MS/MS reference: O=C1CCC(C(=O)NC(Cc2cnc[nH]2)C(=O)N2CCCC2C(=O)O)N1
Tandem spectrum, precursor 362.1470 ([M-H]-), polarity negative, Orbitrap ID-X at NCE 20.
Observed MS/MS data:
114.0560:13 128.0352:12 132.0566:5 167.0462:4 203.0935:99 233.1036:5 247.0828:100 264.0978:7 318.1557:17 344.1342:3 362.1450:94
